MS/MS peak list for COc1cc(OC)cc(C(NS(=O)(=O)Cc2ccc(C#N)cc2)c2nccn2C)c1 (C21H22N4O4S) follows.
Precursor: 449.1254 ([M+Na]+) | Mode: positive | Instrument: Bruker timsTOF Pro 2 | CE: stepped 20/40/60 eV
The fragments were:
231.113:100[C13H15N2O2+] 216.091:35 449.122:31[C21H22N4NaO4S+] 187.087:10 173.071:5 215.080:5 201.067:4 232.127:2 217.088:2
Ion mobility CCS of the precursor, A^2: 206.6
